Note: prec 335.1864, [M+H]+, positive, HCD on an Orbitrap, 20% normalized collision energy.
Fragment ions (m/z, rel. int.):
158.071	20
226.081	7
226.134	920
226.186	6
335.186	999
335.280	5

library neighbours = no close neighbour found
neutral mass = 334.1794
candidate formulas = C20H22N4O (-0.7 ppm), C14H27ClF4N2 (-2.3 ppm), C19H26O5 (+3.3 ppm), C17H23FN4O2 (-4.1 ppm), C9H25ClF2N8O (-5.0 ppm); 17 CHNOPSFCl formulas within 5 ppm
formula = C20H22N4O
smiles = Cc1cccnc1OCC1CCN(c2ncnc3ccccc23)CC1
